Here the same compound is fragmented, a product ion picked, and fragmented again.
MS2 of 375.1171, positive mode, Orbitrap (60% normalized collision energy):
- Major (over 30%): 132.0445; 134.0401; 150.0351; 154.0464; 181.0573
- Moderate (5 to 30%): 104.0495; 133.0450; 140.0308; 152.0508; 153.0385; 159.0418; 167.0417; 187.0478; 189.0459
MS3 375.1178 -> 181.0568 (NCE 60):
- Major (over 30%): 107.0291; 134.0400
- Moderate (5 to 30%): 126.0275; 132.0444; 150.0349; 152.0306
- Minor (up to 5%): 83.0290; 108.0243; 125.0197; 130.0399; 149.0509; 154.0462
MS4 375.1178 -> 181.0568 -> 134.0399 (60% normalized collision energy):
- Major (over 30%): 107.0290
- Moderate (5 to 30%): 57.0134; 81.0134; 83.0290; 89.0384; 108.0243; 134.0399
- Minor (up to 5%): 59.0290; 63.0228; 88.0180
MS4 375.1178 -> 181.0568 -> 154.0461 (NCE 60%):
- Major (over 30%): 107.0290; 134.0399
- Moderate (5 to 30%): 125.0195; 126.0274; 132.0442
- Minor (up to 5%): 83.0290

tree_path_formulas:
C17H14F3N6O+ -(C8H7FN4O)-> C9H7F2N2+ -(CH2FN)-> C8H5FN+
C17H14F3N6O+ -(C8H7FN4O)-> C9H7F2N2+ -(CHN)-> C8H6F2N+
{"adduct": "[M+H]+", "formula": "C17H13F3N6O", "class": "Organoheterocyclic compounds > Azoles > Tetrazoles", "smiles": "O=C(Cn1nnc(-c2ccccc2)n1)NN=Cc1ccccc1C(F)(F)F"}
